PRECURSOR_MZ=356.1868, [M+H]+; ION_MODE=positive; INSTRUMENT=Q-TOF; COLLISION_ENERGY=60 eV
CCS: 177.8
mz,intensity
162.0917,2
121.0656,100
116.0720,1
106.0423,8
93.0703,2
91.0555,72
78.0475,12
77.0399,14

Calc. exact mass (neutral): 355.1784
Formula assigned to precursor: C21H26NO4+
Fragment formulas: 121.0656 C8H9O+; 91.0555 C7H7+; 77.0399 C6H5+
What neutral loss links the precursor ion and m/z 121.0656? C13H17NO3
Any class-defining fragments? 91.0555 = benzyl/tropylium, 77.0399 = phenyl
Write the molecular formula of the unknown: C21H25NO4
Report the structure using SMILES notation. COc1cccc(COC(C)C(=O)N2CCOc3ccc(C)cc3C2)c1
Structure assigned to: 2-[(3-methoxyphenyl)methoxy]-1-(7-methyl-2,3,4,5-tetrahydro-1,4-benzoxazepin-4-yl)propan-1-one
